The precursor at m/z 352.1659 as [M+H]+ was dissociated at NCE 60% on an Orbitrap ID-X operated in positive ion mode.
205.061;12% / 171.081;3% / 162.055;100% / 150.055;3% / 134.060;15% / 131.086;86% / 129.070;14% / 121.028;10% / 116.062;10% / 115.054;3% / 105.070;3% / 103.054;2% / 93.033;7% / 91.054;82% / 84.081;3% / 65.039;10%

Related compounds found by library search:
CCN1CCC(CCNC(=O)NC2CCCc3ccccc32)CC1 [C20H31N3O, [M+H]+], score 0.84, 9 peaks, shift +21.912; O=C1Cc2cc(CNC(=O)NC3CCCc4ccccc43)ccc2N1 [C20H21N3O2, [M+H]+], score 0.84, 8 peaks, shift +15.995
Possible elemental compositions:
C20H21N3O3 (+0.9 ppm), C13H21N9OS (-1.0 ppm), C14H22N7O2P (+3.9 ppm); 27 CHNOPSFCl formulas within 5 ppm
Which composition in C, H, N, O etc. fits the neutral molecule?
C20H21N3O3
Which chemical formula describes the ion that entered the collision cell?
C20H22N3O3+
Fragment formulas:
162.055 C9H8NO2+; 131.086 C10H11+; 91.054 C7H7+
IHD?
12
Substructures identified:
urea, benzene ring
Connectivity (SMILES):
Cn1c(=O)oc2ccc(CNC(=O)NCC3CC3c3ccccc3)cc21
